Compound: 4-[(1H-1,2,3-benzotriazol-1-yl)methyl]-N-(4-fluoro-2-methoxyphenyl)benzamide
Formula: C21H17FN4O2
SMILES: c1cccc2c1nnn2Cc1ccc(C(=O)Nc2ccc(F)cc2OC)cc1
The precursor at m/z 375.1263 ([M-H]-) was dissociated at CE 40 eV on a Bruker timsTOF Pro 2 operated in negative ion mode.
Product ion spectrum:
+++ (above 30% of base peak): 152.0157 [C7H3FNO2-] 118.0414 [C6H4N3-]
++ (5-30%): 360.1037 [C20H13FN4O2-]
+ (below 5%): 343.0995 [C20H12FN4O-]
